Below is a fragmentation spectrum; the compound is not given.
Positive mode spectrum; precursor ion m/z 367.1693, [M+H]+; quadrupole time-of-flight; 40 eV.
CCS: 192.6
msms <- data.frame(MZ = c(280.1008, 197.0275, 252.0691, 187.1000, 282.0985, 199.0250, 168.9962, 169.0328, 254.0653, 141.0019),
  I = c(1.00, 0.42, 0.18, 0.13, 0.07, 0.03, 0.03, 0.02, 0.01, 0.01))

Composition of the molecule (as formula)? C18H26N2O4S
Structure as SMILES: CCS(=O)(=O)c1cccc(C(=O)N2CCCC2CN2CCOCC2)c1
